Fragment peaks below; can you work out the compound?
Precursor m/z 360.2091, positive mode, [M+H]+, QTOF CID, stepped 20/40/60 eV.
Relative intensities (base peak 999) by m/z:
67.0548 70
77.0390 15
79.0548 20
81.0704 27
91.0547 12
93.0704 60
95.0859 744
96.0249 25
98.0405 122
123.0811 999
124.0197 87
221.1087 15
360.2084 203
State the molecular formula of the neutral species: C20H26FN3O2. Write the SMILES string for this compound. CC1CC(NC(=O)C23CCCCC2C3)CCN1C(=O)c1ccncc1F. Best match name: N-[1-(3-fluoropyridine-4-carbonyl)-2-methylpiperidin-4-yl]bicyclo[4.1.0]heptane-1-carboxamide.
